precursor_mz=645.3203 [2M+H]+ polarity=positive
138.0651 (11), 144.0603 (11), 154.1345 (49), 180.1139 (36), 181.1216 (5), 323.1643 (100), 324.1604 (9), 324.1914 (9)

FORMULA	C14H22N6OS
PRECURSOR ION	C28H45N12O2S2+
RDBE	7
SMILES	Cc1nn(C(C)C)c(C)c1NC(=O)Nc1nnc(C(C)C)s1
INSTRUMENT	Bruker timsTOF Pro 2
COLLISION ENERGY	stepped 20/40/60 eV
CCS	257.9
